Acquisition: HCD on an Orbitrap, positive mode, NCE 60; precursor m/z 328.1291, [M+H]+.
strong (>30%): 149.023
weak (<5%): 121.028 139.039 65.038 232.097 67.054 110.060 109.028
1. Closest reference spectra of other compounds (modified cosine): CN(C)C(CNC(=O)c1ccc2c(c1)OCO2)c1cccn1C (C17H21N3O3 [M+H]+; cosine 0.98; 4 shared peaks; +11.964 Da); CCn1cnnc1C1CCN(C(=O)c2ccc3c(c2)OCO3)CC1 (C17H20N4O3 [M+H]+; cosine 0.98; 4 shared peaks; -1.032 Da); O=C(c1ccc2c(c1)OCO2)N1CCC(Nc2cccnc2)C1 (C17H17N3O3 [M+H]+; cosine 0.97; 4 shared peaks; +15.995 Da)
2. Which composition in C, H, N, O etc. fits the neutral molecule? C17H17N3O4
3. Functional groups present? amide, benzene ring, piperidine, pyrimidine
4. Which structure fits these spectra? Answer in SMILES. O(c1ccncn1)C1CCCN(C(=O)c2ccc3c(c2)OCO3)C1
